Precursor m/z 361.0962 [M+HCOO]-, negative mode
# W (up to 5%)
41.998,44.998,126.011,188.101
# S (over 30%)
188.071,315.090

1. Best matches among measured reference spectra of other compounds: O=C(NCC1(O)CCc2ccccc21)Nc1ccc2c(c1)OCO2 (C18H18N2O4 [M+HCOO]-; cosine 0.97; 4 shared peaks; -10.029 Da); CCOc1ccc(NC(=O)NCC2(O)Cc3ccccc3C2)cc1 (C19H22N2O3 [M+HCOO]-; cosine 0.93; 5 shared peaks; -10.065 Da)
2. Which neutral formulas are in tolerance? C17H17ClN2O2 (+0.4 ppm), C10H17ClN8S (-1.7 ppm), C14H21Cl2F3 (+2.4 ppm), C8H21N4O5PS (+3.1 ppm), C11H12N10S (+4.1 ppm); 27 CHNOPSFCl formulas within 5 ppm
3. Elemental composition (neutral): C17H17ClN2O2
4. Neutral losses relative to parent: CH2O2 (formic acid from the adduct) to 315.090
5. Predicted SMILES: O=C(NCC1(O)CCc2ccccc21)Nc1ccccc1Cl
6. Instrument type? Orbitrap ID-X
7. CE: NCE 15%
